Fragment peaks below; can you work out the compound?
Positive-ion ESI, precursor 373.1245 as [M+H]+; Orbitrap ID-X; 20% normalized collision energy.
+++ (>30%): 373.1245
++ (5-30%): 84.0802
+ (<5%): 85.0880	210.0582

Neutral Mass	372.1177
Precursor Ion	C16H25N2O4S2+
Formula	C16H24N2O4S2
Rdbe	6
Smiles	O=S(=O)(c1cccc(S(=O)(=O)N2CCCCC2)c1)N1CCCCC1
Name	1-{[3-(1-piperidinylsulfonyl)phenyl]sulfonyl}piperidine
